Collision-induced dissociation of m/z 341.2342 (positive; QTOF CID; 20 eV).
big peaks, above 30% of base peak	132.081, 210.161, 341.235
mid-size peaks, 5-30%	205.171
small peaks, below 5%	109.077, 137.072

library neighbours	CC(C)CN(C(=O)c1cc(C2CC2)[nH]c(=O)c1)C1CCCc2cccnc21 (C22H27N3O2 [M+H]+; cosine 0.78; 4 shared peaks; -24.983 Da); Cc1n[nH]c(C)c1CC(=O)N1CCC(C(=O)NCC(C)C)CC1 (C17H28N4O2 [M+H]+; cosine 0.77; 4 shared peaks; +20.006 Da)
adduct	[M+H]+
neutral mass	340.2263
formula	C20H28N4O
smiles	Cc1n[nH]c(C)c1CC(=O)N(CC(C)C)C1CCCc2cccnc21
